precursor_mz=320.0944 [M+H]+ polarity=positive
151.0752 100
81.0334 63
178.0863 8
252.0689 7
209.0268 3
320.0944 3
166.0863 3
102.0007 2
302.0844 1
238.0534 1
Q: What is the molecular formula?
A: C16H17NO4S
Q: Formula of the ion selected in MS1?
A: C16H18NO4S+
Q: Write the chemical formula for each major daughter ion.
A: 178.0863 C10H12NO2+; 151.0752 C9H11O2+; 81.0334 C5H5O+
Q: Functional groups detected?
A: lactam; methoxy; thioether; benzene ring; furan
Q: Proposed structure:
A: N1(Cc2ccco2)C(=O)CSC1c1cc(OC)ccc1OC
Q: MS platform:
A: Orbitrap ID-X
Q: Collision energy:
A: NCE 15
